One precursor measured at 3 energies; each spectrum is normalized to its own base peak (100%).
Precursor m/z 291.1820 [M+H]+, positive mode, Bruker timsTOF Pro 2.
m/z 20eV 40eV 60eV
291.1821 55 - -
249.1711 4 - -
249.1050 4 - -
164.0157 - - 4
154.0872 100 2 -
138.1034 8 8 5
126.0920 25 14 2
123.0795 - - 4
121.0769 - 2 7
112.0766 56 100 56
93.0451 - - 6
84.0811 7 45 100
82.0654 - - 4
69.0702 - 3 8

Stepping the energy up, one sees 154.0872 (C8H12NO2+) lose its lead to 84.0811 (C5H10N+).
1. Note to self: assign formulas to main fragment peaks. 154.0872 C8H12NO2+; 126.0920 C7H12NO+; 112.0766 C6H10NO+; 84.0811 C5H10N+
2. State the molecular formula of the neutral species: C15H22N4O2
3. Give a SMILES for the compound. CC(=O)N1CCCC(C(=O)Nc2nccnc2C(C)C)C1
